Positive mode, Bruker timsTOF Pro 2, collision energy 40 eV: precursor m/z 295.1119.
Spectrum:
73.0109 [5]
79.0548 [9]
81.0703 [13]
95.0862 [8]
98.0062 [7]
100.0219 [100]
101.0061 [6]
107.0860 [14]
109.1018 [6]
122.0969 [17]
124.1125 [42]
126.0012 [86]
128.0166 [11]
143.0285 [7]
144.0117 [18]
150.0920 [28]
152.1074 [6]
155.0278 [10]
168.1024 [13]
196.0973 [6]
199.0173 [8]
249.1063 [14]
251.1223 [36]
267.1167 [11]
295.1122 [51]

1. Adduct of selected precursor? [M+H]+
2. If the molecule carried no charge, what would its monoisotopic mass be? 294.1038
3. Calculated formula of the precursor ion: C14H19N2O3S+
4. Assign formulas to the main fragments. 126.0012 C5H4NOS+, 124.1125 C8H14N+, 100.0219 C4H6NS+
5. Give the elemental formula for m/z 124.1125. C8H14N+
6. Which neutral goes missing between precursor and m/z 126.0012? C9H15NO2
7. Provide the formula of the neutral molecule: C14H18N2O3S
8. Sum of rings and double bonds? 7
9. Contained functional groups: carboxylic acid, amide, pyrrolidine, thiazole
10. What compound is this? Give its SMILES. Cc1ncsc1C(=O)N1C(C(=O)O)CC2CCCCC21
